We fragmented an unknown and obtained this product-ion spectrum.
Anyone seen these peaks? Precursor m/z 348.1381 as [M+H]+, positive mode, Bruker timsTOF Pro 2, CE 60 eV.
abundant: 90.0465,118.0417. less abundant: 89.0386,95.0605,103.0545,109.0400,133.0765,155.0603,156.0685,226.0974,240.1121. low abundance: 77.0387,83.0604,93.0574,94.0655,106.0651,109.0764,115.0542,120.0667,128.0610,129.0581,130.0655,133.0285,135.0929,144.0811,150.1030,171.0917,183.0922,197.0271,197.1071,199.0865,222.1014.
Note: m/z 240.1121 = C14H14N3O+
Anyone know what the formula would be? C17H21N3O3S
Detected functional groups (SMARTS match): amide; benzene ring; pyrrolidine; pyrazole
Putative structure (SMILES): Cn1cc(C2CCCN2C(=O)c2cccc(CS(C)(=O)=O)c2)cn1
